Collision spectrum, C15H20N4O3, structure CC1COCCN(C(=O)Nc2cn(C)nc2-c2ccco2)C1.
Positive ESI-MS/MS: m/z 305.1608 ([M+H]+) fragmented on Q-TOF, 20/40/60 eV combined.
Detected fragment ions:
LARGE (>30%): 305.1616 [C15H21N4O3+] 190.0618 [C9H8N3O2+] | MEDIUM (5-30%): 162.0670 [C8H8N3O+] 135.0571 [C7H7N2O+] 134.0721 [C7H8N3+] 121.0403 [C6H5N2O+] 119.0609 [C7H7N2+] 116.1075 [C6H14NO+] 93.0456 [C5H5N2+] | SMALL (<5%): 94.0292 [C5H4NO+] 92.0496 [C6H6N+]
CCS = 173.8
